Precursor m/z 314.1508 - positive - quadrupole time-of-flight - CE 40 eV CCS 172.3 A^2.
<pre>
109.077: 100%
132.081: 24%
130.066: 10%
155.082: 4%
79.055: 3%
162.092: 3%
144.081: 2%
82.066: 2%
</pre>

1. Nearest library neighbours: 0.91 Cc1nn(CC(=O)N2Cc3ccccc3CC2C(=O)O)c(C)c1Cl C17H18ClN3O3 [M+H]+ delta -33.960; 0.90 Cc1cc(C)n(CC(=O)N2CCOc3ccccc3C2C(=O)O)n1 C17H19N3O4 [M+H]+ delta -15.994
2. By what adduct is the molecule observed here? [M+H]+
3. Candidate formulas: C11H25Cl2N5O (-0.3 ppm), C17H19N3O3 (+2.8 ppm), C8H24N7O2PS (-4.7 ppm), C12H25FNO5P (-6.1 ppm), C12H25F2N3S2 (-7.3 ppm); 34 CHNOPSFCl formulas within 10 ppm
4. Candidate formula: C17H19N3O3
5. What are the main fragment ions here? 132.081 C9H10N+; 130.066 C9H8N+; 109.077 C6H9N2+
6. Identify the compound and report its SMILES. Cc1cc(C)n(CC(=O)N2Cc3ccccc3CC2C(=O)O)n1
